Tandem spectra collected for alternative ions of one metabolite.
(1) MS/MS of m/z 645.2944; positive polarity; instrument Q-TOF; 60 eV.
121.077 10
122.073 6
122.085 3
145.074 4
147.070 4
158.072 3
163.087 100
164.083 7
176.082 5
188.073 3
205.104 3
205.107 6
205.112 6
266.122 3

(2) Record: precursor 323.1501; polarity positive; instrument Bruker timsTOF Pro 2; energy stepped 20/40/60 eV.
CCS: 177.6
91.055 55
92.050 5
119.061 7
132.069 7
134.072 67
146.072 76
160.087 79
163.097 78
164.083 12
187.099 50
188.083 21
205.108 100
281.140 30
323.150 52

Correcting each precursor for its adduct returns 322.1436 from 645.2944 as [2M+H]+; 322.1428 from 323.1501 as [M+H]+.
FORMULA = C18H18N4O2
FRAGMENTS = from the [2M+H]+ precursor, 158.072 C9H8N3+; 147.070 C9H9NO+; 122.085 C7H10N2+; 121.077 C7H9N2+
SMILES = CC(=O)Nc1cccc(NCc2noc(Cc3ccccc3)n2)c1
